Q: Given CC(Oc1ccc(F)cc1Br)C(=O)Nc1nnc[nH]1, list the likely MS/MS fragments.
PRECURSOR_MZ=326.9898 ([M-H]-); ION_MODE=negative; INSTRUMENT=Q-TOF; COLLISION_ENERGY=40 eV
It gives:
(78.9196,0.39) "Br-" / (83.0370,0.19) "C2H3N4-" / (93.0212,0.02) "C3HN4-" / (109.0152,0.02) "C3HN4O-" / (137.0465,0.19) "C5H5N4O-" / (188.9357,1.00) "C6H3BrFO-"
